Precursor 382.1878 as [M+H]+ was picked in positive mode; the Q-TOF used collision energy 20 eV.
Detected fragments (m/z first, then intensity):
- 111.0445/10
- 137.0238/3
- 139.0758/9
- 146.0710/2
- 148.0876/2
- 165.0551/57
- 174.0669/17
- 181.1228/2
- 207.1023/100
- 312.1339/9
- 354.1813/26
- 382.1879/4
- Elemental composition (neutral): C20H23N5O3
- Report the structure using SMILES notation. CCCOc1ccc(C(=O)Nc2cc(-n3cnnn3)ccc2C)cc1OCC
